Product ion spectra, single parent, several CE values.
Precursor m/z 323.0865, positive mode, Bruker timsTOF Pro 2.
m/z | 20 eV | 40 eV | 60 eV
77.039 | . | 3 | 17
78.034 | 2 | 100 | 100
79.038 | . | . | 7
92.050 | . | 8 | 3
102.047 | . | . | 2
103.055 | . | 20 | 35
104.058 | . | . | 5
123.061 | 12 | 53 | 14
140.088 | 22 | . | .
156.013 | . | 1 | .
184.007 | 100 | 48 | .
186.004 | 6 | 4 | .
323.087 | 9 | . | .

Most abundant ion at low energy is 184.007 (C7H6NO3S+); at high energy it is 78.034 (C5H4N+).
How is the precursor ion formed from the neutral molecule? [M+H]+
Major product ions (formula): 184.007 C7H6NO3S+; 140.088 C8H11FN+; 123.061 C8H8F+; 78.034 C5H4N+; 77.039 C6H5+
Molecular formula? C15H15FN2O3S
Translate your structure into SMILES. O=C(CS(=O)(=O)c1ccccn1)NCCc1ccc(F)cc1
